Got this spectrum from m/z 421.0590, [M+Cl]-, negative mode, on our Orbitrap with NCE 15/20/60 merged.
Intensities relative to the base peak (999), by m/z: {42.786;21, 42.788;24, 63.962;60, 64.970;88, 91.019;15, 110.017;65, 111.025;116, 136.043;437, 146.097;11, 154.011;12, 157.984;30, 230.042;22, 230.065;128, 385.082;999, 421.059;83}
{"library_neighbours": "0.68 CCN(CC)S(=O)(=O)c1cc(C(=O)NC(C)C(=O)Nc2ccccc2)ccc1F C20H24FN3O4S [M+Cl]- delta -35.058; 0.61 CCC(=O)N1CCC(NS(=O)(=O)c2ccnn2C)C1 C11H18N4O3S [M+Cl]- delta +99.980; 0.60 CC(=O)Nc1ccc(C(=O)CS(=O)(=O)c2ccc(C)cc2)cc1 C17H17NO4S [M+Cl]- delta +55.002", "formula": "C17H17F3N2O3S", "fragments": "136.043 C4H10NO2S-; 64.970 HO2S-; 63.962 O2S-", "groups": "amide, sulfonamide, benzene ring, aryl fluoride", "smiles": "CCC(C)NS(=O)(=O)c1ccc(F)c(C(=O)Nc2ccc(F)c(F)c2)c1"}
